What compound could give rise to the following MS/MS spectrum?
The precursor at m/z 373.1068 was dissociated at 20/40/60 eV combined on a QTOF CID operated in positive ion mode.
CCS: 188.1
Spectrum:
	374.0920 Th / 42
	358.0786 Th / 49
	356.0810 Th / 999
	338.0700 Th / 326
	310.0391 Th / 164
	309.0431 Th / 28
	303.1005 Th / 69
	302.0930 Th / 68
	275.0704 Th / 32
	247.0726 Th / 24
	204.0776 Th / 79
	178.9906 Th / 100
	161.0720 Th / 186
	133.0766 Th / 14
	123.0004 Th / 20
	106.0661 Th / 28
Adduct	[M+H]+
Formula	C18H17ClN4O3
Smiles	O=C(N)c1cnn2c1CC(CNC(=O)c1cc3cc(Cl)ccc3o1)CC2
Name	5-{[(5-chloro-1-benzofuran-2-yl)formamido]methyl}-4H,5H,6H,7H-pyrazolo[1,5-a]pyridine-3-carboxamide
